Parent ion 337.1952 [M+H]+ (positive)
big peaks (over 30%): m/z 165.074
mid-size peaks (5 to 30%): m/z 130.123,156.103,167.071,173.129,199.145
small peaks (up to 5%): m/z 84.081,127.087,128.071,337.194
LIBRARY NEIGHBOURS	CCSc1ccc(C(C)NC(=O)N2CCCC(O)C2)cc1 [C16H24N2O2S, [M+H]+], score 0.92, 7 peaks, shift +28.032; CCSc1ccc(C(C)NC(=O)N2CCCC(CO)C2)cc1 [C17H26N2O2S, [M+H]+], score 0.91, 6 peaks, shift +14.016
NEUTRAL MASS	336.1871
FORMULA	C18H28N2O2S
DIAGNOSTIC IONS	84.081 = tetrahydropyridinium (piperidine type)
SMILES	CCOC1CCN(C(=O)NC(C)c2ccc(SCC)cc2)CC1
INSTRUMENT	Bruker timsTOF Pro 2
COLLISION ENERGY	20 eV
CCS	190.4
